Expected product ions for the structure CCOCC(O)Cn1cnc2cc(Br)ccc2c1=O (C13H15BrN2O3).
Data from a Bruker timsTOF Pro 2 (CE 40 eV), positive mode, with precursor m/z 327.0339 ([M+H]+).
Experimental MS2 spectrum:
# > 30 %
224.9665 [C8H6BrN2O+]
# 5–30 %
207.9397 [C8H3BrNO+] 197.9552
# ≤ 5 %
206.9560 [C8H4BrN2+] 169.9607 146.0483 [C8H6N2O+]
CCS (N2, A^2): 164.1
